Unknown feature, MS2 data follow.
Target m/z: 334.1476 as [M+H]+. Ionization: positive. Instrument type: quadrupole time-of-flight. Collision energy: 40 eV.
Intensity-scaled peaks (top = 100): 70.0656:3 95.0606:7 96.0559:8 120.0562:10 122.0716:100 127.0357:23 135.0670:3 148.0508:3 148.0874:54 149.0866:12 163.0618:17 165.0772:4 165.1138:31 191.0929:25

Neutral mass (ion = [M+H]+): 334.1476 - 1.0073 = 333.1403 Da.
A 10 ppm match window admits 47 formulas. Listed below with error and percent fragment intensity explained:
C16H17F2N5O +0.6 ppm, 96%
C11H23N7OS2 -0.7 ppm, 81%
C13H18F3N5O2 -2.8 ppm, 96%
C12H24N5O2PS +4.5 ppm, 88%
C11H20FN7O2S +6.0 ppm, 88%
Explained-intensity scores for C16H17F2N5O and C13H18F3N5O2 are indistinguishable; the molecular formula is C16H17F2N5O (+0.6 ppm, RDBE 10).
Key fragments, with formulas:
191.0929 C9H11N4O+, loss of C7H7F2N
165.1138 C8H13N4+, loss of C8H5F2NO
163.0618 C7H7N4O+, loss of C9H11F2N
148.0874 C8H10N3+, loss of C8H8F2N2O
127.0357 C7H5F2+, loss of C9H13N5O
122.0716 C6H8N3+, loss of C10H10F2N2O
96.0559 C4H6N3+, loss of C12H12F2N2O
Which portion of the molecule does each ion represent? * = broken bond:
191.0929 *C(=O)N1CCN(c2cccnn2)CC1
165.1138 *N1CCN(c2cccnn2)CC1
148.0874 *CCN(CC*)c1cccnn1
127.0357 *Cc1ccc(F)c(F)c1
The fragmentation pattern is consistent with O=C(NCc1ccc(F)c(F)c1)N1CCN(c2cccnn2)CC1, formula C16H17F2N5O.
